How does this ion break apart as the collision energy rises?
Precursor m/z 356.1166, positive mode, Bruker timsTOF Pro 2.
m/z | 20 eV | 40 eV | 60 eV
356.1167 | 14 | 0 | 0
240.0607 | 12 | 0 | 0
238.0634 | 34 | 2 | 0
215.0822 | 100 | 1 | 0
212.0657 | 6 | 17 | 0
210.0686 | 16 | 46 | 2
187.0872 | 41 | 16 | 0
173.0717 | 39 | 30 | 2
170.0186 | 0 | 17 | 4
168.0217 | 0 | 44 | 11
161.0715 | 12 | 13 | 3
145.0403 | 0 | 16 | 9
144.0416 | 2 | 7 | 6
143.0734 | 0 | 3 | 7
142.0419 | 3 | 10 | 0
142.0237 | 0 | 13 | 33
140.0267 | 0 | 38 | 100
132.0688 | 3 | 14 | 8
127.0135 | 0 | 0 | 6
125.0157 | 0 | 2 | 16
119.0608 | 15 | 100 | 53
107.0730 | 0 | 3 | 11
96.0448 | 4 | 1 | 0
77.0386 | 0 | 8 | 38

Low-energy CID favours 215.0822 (C12H11N2O2+), whereas high-energy CID favours 140.0267 (C7H7ClN+).
1. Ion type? [M+H]+
2. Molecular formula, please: C19H18ClN3O2
3. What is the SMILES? Cc1cc(Cl)ccc1NC(=O)CCCc1nc(-c2ccccc2)no1
4. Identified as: N-(4-chloro-2-methylphenyl)-4-(3-phenyl-1,2,4-oxadiazol-5-yl)butanamide
